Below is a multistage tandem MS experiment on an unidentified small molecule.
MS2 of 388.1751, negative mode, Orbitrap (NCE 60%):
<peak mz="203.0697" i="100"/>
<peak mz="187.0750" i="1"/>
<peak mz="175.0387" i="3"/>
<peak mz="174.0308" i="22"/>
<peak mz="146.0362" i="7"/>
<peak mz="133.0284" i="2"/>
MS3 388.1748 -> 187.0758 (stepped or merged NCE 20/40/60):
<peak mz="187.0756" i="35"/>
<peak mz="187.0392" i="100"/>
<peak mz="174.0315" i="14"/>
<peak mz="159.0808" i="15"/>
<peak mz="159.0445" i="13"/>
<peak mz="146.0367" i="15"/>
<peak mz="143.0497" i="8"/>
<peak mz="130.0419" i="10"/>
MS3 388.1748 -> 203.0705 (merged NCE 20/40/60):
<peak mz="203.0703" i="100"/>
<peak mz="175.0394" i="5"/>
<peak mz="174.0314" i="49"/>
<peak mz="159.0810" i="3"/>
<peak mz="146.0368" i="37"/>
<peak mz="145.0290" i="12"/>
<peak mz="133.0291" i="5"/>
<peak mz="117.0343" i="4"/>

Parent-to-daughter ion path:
C21H26NO6- -(C9H15NO4)-> C12H11O2-
C21H26NO6- -(C9H15NO3)-> C12H11O3-
adduct: [M-H]-
formula: C21H27NO6
class: Organic acids and derivatives > Carboxylic acids and derivatives
smiles: O=C(NC(CC(C)C)C(=O)O)C(C)Oc1ccc2c(CCC)cc(=O)oc2c1
